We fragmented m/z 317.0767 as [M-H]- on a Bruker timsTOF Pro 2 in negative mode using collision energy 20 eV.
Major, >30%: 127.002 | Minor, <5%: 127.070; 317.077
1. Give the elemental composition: C16H15FN2O2S
2. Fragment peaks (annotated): 127.002 C6H4FS-
3. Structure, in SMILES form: C(N)(=O)c1cccc(NC(=O)CCSc2ccc(F)cc2)c1
